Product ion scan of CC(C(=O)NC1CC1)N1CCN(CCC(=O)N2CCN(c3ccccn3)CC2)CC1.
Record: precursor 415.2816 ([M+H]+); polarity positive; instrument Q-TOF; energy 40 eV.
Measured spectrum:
strong (>30%): 98.084 125.108 210.161
medium (5-30%): 113.108 136.076 167.118
weak (<5%): 97.076 153.103 218.130 330.229
Collision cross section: 212.2
